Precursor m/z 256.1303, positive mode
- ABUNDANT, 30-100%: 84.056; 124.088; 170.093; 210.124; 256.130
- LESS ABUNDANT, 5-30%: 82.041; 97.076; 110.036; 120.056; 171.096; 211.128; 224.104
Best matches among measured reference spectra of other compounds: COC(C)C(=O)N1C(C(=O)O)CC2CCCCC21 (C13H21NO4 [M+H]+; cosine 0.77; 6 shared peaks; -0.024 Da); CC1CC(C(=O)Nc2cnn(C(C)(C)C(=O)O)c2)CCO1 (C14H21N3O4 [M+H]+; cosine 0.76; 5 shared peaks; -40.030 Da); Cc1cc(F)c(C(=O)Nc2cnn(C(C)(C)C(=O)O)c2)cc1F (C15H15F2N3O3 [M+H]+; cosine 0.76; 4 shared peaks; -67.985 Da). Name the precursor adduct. [M+H]+. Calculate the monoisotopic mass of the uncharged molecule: 255.1219. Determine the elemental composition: C11H17N3O4. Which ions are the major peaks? 210.124 C10H16N3O2+, 170.093 C7H12N3O2+, 84.056 C3H6N3+. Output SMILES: COCCC(=O)Nc1cnn(C(C)(C)C(=O)O)c1. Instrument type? Bruker timsTOF Pro 2. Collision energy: 20/40/60 eV combined.
